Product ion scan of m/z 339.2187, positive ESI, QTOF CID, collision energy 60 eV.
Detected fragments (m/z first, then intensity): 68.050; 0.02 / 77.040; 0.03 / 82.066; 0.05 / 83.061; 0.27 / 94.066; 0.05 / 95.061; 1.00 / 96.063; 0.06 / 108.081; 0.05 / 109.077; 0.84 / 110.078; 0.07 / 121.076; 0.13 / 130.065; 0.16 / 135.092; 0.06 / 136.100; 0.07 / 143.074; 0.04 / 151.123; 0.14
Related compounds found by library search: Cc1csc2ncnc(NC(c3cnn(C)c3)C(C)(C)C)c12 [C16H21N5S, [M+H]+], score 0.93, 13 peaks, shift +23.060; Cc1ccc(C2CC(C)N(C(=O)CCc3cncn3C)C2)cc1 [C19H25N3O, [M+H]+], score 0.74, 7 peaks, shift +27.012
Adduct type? [M+H]+
Formula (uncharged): C20H26N4O
Label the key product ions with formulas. 151.123 C9H15N2+; 136.100 C8H12N2+; 135.092 C8H11N2+; 130.065 C9H8N+; 108.081 C7H10N+; 95.061 C5H7N2+; 94.066 C6H8N+; 83.061 C4H7N2+
Substructures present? amide; benzene ring; indole; pyrazole
Suggested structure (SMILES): Cn1cc(C(NC(=O)CCc2c[nH]c3ccccc23)C(C)(C)C)cn1
